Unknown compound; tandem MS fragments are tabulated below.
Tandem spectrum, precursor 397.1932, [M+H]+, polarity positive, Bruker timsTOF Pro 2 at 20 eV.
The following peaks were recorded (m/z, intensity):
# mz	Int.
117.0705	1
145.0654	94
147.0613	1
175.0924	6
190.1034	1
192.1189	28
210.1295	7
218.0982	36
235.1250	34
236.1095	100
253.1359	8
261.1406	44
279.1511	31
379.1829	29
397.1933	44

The [M+H]+ assignment implies a neutral mass of 397.1932 - 1.0073 = 396.1859 Da.
90 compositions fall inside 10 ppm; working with C23H25FN2O3 (+2.5 ppm; RDBE 12).
Product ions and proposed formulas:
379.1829 C23H24FN2O2+, loss of water (H2O)
279.1511 C15H20FN2O2+, loss of C8H6O
261.1406 C15H18FN2O+, loss of C8H8O2
236.1095 C13H15FNO2+, loss of C10H11NO
235.1250 C13H16FN2O+, loss of C10H10O2
218.0982 C13H13FNO+, loss of C10H13NO2
192.1189 C12H15FN+, loss of C11H11NO3
Fragmentation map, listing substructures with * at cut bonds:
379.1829 *C1(Cc2ccc(F)cc2)CCN(C(=O)NC(C)c2cc3ccccc3o2)CC1
279.1511 *C(C)NC(=O)N1CCC(O)(Cc2ccc(F)cc2)CC1
261.1406 *C(C)NC(=O)N1CCC(*)(Cc2ccc(F)cc2)CC1
236.1095 *C(=O)N1CCC(O)(Cc2ccc(F)cc2)CC1
It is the C23H25FN2O3 compound drawn as CC(NC(=O)N1CCC(O)(Cc2ccc(F)cc2)CC1)c1cc2ccccc2o1.
